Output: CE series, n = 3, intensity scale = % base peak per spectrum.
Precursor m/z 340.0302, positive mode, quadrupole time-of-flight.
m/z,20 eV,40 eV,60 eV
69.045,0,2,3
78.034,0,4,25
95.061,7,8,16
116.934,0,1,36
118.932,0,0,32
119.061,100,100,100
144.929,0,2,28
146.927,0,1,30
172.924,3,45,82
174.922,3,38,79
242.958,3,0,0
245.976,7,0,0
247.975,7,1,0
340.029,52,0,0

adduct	[M+H]+
fragments	172.924 C5H2BrO2+; 144.929 C4H2BrO+; 119.061 C7H7N2+; 116.934 C3H2Br+; 95.061 C5H7N2+; 78.034 C5H4N+
formula	C13H14BrN3O3
smiles	COC1CC(c2ncc[nH]2)N(C(=O)c2coc(Br)c2)C1
name	2-[(4R)-1-(5-bromofuran-3-carbonyl)-4-methoxypyrrolidin-2-yl]-1H-imidazole
